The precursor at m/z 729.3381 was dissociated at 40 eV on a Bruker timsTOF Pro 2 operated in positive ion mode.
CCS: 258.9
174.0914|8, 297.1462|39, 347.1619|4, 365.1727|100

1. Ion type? [2M+H]+
2. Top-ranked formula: C19H20N6O2
3. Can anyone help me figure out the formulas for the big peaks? 365.1727 C19H21N6O2+, 347.1619 C19H19N6O+, 297.1462 C15H17N6O+, 174.0914 C11H12NO+
4. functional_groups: amide, benzene ring, pyrimidine
5. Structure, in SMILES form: Cc1cc(C)n2nc(C(=O)NCc3cccc(NC(=O)C4CC4)c3)nc2n1
6. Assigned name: N-[(3-cyclopropaneamidophenyl)methyl]-5,7-dimethyl-[1,2,4]triazolo[1,5-a]pyrimidine-2-carboxamide
